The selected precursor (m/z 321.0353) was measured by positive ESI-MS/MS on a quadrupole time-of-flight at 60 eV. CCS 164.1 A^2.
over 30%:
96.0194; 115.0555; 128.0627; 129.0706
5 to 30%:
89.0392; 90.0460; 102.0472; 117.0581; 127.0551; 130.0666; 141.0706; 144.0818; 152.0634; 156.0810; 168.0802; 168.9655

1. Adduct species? [M+H]+
2. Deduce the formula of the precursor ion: C13H14BrN4O+
3. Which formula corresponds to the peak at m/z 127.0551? C10H7+
4. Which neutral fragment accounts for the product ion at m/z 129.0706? C3H5BrN4O
5. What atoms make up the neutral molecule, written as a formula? C13H13BrN4O
6. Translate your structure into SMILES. C1CC(c2cccc(Br)c2)N(C(=O)c2c[nH]nn2)C1
7. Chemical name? 4-[2-(3-bromophenyl)pyrrolidine-1-carbonyl]-1H-1,2,3-triazole
